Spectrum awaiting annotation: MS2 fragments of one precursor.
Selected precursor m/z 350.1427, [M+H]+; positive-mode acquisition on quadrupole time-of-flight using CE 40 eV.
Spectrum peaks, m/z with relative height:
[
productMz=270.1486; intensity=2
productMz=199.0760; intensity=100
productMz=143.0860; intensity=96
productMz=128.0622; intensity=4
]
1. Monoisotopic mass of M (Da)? 349.1348
2. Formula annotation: C18H23NO4S
3. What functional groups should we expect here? amide; sulfone; benzene ring; furan
4. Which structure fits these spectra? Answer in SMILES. CCc1ccc(-c2ccc(C(=O)N(C)C(C)CS(C)(=O)=O)o2)cc1
5. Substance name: 5-(4-ethylphenyl)-N-(1-methanesulfonylpropan-2-yl)-N-methylfuran-2-carboxamide
